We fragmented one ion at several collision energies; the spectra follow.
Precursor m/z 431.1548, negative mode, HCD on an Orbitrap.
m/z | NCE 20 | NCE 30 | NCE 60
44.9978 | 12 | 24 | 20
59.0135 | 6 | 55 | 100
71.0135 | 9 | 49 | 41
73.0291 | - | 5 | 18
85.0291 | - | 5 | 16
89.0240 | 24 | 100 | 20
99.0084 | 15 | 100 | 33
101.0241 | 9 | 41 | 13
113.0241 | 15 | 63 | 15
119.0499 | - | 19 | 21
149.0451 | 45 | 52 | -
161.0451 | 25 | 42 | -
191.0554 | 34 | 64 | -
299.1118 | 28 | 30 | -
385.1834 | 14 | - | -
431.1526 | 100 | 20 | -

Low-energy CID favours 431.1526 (C19H27O11-), whereas high-energy CID favours 59.0135 (C2H3O2-).
1. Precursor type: [M-H]-
2. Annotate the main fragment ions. 299.1118 C14H19O7-, 191.0554 C7H11O6-, 161.0451 C6H9O5-, 149.0451 C5H9O5-, 119.0499 C8H7O-, 113.0241 C5H5O3-, 101.0241 C4H5O3-, 99.0084 C4H3O3-
3. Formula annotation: C19H28O11
4. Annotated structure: C1(OC2OCC(O)(CO)C2O)C(OCCc2ccc(O)cc2)OC(CO)C(O)C1O
5. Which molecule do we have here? Darendoside A
